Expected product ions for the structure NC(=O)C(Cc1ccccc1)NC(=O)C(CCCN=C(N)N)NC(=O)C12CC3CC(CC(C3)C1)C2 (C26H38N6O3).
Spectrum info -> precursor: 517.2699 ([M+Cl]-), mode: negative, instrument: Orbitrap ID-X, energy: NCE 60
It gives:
178.123 (20), 242.129 (45), 259.155 (24), 272.139 (30), 284.151 (18), 292.202 (100), 330.205 (25), 421.260 (53)
